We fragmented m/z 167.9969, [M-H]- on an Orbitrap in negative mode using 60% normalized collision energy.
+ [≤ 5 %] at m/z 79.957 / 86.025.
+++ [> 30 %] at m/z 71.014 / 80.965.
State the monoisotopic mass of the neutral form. 169.0045. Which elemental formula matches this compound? C3H7NO5S. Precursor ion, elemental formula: C3H6NO5S-. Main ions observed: 80.965 HO3S-; 71.014 C3H3O2-. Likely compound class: Carboxylic acids and derivatives. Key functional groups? carboxylic acid; primary amine; sulfonic acid. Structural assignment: NC(CS(=O)(=O)O)C(=O)O. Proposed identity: L-Cysteic acid.
